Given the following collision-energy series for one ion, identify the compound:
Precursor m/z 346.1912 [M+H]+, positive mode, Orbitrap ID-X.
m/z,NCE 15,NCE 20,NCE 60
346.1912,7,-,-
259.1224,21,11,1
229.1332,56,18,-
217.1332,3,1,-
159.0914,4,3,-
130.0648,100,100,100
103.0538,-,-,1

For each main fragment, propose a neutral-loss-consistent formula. 259.1224 C18H15N2+; 229.1332 C14H17N2O+; 130.0648 C9H8N+. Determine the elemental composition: C22H23N3O. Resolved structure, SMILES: c1ccc(CN(Cc2cccc3[nH]ccc23)C(=O)CCC)c2cc[nH]c12.
